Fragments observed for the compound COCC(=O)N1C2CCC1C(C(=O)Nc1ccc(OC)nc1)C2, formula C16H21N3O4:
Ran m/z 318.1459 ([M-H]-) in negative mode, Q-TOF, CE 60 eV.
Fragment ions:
TALL (>30%): [108.0329 [C5H4N2O-]; 135.0198 [C6H3N2O2-]]
MEDIUM (5-30%): [107.0249 [C5H3N2O-]]
SHORT (<5%): [123.0559 [C6H7N2O-]]
CCS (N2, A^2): 178.1
